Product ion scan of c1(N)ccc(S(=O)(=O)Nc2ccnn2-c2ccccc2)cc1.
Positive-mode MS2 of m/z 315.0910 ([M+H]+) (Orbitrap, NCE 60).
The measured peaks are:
65.0383 16
92.0492 60
106.0648 13
108.0441 31
131.0602 30
158.0711 100
159.0790 12
160.0868 17
